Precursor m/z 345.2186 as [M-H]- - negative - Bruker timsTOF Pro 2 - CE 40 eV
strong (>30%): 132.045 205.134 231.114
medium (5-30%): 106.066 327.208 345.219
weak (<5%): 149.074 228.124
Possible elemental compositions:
C20H30N2O3 (+0.7 ppm), C17H31FN2O4 (-2.6 ppm), C15H31ClN6O (+3.1 ppm), C15H30F4N2O2 (+4.4 ppm); 19 CHNOPSFCl formulas within 10 ppm
Molecular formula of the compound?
C20H30N2O3
Which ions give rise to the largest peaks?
231.114 C13H15N2O2-, 205.134 C12H17N2O-, 132.045 C8H6NO-
From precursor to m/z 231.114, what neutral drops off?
C7H14O
Calculate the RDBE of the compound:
7
Structure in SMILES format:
CCC(C)NC(=O)c1ccc(NC(=O)CCC2CCCCO2)c(C)c1
